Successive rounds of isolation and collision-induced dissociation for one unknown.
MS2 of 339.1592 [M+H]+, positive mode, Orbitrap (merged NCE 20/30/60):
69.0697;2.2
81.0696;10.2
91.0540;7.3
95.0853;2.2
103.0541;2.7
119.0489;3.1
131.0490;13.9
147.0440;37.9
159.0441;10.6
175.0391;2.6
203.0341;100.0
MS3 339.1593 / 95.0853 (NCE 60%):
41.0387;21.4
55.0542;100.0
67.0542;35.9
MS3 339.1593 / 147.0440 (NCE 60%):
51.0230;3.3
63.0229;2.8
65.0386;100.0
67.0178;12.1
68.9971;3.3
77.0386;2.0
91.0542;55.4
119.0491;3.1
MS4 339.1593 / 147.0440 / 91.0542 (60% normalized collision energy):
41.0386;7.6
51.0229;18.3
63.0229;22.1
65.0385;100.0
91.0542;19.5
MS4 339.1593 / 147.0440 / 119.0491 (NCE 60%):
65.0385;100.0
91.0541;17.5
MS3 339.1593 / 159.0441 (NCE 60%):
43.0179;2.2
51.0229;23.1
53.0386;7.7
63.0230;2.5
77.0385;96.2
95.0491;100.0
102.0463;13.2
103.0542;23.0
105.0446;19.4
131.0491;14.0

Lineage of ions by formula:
C21H23O4+, minus C11H16O2 gives C10H7O2+
Which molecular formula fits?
C21H22O4
What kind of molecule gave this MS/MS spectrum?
Lipids and lipid-like molecules > Prenol lipids > Terpene lactones
Structure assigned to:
Bergamottin
Canonical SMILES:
CC(=CCOc1c2ccoc2cc2oc(=O)ccc12)CCC=C(C)C
